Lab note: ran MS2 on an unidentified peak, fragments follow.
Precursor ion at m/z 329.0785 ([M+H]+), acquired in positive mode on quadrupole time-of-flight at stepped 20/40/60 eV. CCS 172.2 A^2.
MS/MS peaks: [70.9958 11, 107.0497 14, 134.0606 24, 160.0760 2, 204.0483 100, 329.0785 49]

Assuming [M+H]+, subtracting the adduct gives 329.0785 - 1.0073 = 328.0712 Da for the neutral.
The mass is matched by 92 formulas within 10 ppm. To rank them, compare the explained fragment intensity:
C10H13F4N4O2P 0.0 ppm, 100%
C9H9F5N6O2 +1.6 ppm, 100%
C12H11F3N6S -1.8 ppm, 100%
C17H16N2OS2 +2.5 ppm, 100%
C14H12ClF3N4 +2.9 ppm, 100%
Although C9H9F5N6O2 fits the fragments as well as C17H16N2OS2 does, the formula is C17H16N2OS2 (+2.5 ppm, RDBE 11).
Working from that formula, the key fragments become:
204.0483 C11H10NOS+, loss of C6H7NS
107.0497 C7H7O+, loss of C10H10N2S2
Best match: COc1ccccc1-c1nc(CSc2ccc(C)cn2)cs1 [C17H16N2OS2]
